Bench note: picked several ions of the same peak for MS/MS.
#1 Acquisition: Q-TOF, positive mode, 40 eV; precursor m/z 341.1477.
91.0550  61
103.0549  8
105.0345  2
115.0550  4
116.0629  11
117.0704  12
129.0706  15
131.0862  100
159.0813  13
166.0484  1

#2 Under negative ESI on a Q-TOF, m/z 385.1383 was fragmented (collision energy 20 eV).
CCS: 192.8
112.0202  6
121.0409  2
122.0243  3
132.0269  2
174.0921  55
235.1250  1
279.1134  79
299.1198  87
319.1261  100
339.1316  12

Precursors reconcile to 340.1404 from 341.1477 as [M+H]+, 340.1401 from 385.1383 as [M+HCOO]-.
1. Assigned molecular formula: C17H19F3N2O2
2. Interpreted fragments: from the [M+H]+ precursor, 117.0704 C9H9+
3. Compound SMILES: NC(=O)C1CN(C(=O)C2(Cc3ccccc3)CC2)CC1C(F)(F)F
